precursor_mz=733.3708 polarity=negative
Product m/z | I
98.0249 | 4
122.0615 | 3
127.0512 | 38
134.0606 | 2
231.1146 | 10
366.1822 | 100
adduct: [2M-H]-
formula: C21H25N3O3
fragments: 366.1822 C21H24N3O3-, 231.1146 C13H15N2O2-, 127.0512 C5H7N2O2-
smiles: Cc1cc(C)c(CNC(=O)C2CC(=O)N(CCc3ccccc3)C2)c(=O)[nH]1
instrument: Bruker timsTOF Pro 2
collision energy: 20/40/60 eV combined
ccs: 261.1
